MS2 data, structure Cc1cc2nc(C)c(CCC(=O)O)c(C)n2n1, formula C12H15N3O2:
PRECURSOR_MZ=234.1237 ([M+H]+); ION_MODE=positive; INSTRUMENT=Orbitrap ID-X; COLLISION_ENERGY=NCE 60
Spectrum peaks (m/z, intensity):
strong (>30%): 160.086 [C9H10N3+] 174.102 [C10H12N3+] 133.076 148.099
medium (5-30%): 175.110 [C10H13N3+] 119.060 147.091 161.094 [C9H11N3+]
